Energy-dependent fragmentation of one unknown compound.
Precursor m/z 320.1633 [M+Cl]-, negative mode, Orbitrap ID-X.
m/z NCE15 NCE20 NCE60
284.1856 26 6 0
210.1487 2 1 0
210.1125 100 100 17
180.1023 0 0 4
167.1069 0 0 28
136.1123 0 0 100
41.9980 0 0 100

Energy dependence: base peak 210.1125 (C11H16NO3-) at low CE -> 136.1123 (C9H14N-) at high CE.
{"fragments": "284.1856 C15H26NO4-; 210.1125 C11H16NO3-; 167.1069 C10H15O2-; 136.1123 C9H14N-; 41.9980 CNO-", "formula": "C15H27NO4", "smiles": "CC(C)(C)OC(=O)NC(CCC1CCCCC1)C(=O)O"}
